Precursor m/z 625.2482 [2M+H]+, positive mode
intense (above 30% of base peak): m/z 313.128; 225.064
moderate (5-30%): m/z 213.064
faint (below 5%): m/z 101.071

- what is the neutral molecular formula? C14H15F3N4O
- What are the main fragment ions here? 225.064 C11H8F3N2+, 213.064 C10H8F3N2+, 101.071 C4H9N2O+
- Structural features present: urea; benzene ring; pyrazole; trifluoromethyl
- Candidate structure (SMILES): N(CC)C(=O)NCc1ccc(-n2ccc(C(F)(F)F)n2)cc1
- Instrument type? Bruker timsTOF Pro 2
- Energy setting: 20/40/60 eV combined
- Collision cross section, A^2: 233.8
